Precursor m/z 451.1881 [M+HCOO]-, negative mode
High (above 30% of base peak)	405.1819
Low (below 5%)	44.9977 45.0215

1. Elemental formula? C24H26N2O4
2. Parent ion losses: CH2O2 (formic acid from the adduct) to 405.1819
3. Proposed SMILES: NC(=O)c1cccc(Oc2ccc(NC(=O)C34CC5CC(CC(O)(C5)C3)C4)cc2)c1
4. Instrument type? Orbitrap ID-X
5. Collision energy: 15% (normalized)
